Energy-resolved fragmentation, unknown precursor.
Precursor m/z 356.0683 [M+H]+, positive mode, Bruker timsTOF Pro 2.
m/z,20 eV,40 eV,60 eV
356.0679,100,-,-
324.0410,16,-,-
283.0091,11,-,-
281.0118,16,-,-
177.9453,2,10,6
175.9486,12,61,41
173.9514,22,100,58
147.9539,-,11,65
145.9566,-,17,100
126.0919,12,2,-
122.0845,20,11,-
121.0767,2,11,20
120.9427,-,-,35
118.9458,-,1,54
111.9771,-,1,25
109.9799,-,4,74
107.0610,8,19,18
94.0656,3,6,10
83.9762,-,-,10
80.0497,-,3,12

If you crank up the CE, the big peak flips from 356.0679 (C14H16Cl2N5O2+) to 145.9566 (C5H2Cl2N+).
fragments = 324.0410 C13H12Cl2N5O+; 173.9514 C6H2Cl2NO+; 145.9566 C5H2Cl2N+; 122.0845 C7H10N2+; 121.0767 C7H9N2+; 109.9799 C5HClN+; 107.0610 C6H7N2+; 80.0497 C5H6N+
formula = C14H15Cl2N5O2
smiles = COC1CN(C(=O)c2c(Cl)cncc2Cl)CC1c1cn(C)nn1
